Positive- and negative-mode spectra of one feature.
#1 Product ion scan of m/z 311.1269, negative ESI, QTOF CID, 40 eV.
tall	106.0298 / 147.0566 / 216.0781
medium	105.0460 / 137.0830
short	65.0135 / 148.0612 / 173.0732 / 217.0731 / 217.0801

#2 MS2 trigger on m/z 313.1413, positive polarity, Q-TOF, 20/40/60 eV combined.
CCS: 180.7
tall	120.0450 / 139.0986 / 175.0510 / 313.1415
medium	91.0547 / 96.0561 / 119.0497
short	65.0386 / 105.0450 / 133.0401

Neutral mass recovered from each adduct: 312.1342 from 311.1269 as [M-H]-, 312.1340 from 313.1413 as [M+H]+.
Question: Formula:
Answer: C15H16N6O2
Question: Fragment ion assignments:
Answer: from the [M-H]- precursor, 216.0781 C11H10N3O2-, 147.0566 C8H7N2O-, 137.0830 C6H9N4-, 105.0460 C6H5N2-
Question: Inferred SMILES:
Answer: Cc1ccc(-c2cc(C(=O)N3CCn4c(C)nnc4C3)[nH]n2)o1
